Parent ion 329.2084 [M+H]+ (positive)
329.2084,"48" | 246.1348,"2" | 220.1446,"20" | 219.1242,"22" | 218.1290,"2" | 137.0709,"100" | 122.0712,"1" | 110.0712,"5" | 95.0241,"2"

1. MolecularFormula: C17H24N6O
2. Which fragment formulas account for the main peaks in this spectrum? 220.1446 C12H18N3O+, 219.1242 C11H15N4O+, 137.0709 C7H9N2O+, 110.0712 C5H8N3+
3. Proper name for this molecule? N-methyl-N-{1-[1-(propan-2-yl)-1H-pyrazole-4-carbonyl]piperidin-4-yl}pyridazin-3-amine
4. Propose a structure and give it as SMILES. CC(C)n1cc(C(=O)N2CCC(N(C)c3cccnn3)CC2)cn1
5. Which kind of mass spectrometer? Orbitrap ID-X
6. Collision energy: NCE 20%
